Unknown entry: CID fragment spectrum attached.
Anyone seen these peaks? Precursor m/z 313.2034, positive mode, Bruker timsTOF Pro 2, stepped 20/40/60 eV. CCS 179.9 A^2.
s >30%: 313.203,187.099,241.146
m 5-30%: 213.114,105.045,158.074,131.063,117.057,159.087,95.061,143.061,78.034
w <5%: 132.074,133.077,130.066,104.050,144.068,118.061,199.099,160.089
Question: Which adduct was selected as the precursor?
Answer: [M+H]+
Question: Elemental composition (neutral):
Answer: C18H24N4O
Question: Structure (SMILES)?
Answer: Cc1cnn(-c2cccc(N3CCC(OC4CCC4)CC3)n2)c1
